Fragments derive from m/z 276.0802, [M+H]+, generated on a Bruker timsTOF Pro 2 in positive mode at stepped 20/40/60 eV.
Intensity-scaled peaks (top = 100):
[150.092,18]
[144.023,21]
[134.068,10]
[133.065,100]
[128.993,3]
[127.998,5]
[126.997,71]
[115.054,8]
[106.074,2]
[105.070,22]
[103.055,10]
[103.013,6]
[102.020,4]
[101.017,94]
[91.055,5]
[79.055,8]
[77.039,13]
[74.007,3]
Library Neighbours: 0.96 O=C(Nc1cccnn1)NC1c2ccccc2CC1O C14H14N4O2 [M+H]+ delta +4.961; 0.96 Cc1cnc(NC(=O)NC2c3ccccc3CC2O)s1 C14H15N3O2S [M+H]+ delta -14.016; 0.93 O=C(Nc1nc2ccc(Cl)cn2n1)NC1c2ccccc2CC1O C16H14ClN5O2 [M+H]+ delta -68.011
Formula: C13H13N3O2S
Fragments: 144.023 C4H6N3OS+; 133.065 C9H9O+; 126.997 C4H3N2OS+; 105.070 C8H9+; 101.017 C3H5N2S+
Diagnostic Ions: 91.055 = benzyl/tropylium; 77.039 = phenyl
Smiles: C1c2ccccc2C(NC(=O)Nc2nccs2)C1O
Name: 3-[(1R,2S)-2-hydroxy-2,3-dihydro-1H-inden-1-yl]-1-(1,3-thiazol-2-yl)urea
